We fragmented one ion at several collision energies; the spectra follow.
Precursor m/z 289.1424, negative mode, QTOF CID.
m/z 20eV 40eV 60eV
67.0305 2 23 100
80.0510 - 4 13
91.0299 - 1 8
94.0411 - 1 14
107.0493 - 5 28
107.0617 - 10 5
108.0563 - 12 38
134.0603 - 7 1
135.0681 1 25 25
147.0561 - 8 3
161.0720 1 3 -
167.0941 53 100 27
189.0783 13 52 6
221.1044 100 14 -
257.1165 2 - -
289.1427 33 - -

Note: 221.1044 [C10H13N4O2-] is the top peak at low CE, replaced by 67.0305 [C3H3N2-] once the energy is high.
What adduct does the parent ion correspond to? [M-H]-
Formula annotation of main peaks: 221.1044 C10H13N4O2-, 189.0783 C9H9N4O-, 167.0941 C7H11N4O-, 135.0681 C6H7N4-, 108.0563 C5H6N3-, 94.0411 C4H4N3-, 80.0510 C5H6N-, 67.0305 C3H3N2-
Formula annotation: C13H18N6O2
What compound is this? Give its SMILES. COC1CN(C(=O)CCn2cccn2)CC1c1c[nH]nn1
